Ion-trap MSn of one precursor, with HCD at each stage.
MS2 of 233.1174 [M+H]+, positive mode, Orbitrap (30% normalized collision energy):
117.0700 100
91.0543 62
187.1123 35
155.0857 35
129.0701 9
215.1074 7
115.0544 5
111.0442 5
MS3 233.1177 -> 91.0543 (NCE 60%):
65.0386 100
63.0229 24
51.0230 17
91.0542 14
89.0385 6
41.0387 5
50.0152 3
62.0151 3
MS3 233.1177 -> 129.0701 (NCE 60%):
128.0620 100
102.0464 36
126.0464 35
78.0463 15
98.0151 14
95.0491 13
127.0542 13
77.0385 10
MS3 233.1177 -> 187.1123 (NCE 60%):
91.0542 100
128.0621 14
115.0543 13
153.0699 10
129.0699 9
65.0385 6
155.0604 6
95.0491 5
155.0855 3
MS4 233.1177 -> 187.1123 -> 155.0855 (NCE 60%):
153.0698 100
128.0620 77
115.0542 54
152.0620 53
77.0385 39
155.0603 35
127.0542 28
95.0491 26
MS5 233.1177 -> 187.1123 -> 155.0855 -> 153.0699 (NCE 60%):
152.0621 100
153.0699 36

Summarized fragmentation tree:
C14H17O3+ -(C7H10O3)-> C7H7+
C14H17O3+ -(C4H8O3)-> C10H9+
C14H17O3+ -(CH2O2)-> C13H15O+ -(CH4O)-> C12H11+ -(H2)-> C12H9+
formula	C14H16O3
class	Phenylpropanoids and polyketides > Kavalactones
np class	Shikimates and Phenylpropanoids; Styrylpyrones; Kavalactones and derivatives
name	Dihydrokavain
smiles	COC1=CC(=O)OC(CCc2ccccc2)C1
main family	Piperaceae
